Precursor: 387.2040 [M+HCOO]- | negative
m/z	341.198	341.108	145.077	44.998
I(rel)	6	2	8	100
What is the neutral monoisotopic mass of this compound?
342.2056
Give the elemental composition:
C19H26N4O2
What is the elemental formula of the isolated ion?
C20H27N4O4-
Assigned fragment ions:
341.198 C19H25N4O2-; 145.077 C9H9N2-
Give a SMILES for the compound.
CCc1nc2ccccc2n1C1CCN(C(=O)C(C)NC(C)=O)CC1
Instrument:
Orbitrap ID-X, MSn scans merged into one pseudo-MS2
Collision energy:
merged NCE 15/20/40/60
